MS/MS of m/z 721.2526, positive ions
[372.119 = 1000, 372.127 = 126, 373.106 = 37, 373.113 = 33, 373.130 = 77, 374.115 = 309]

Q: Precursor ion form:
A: [2M+Na]+
Q: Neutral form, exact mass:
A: 349.1306
Q: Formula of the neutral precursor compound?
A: C16H20ClN5O2
Q: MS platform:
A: Bruker timsTOF Pro 2
Q: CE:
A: 20 eV
Q: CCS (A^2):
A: 258.9
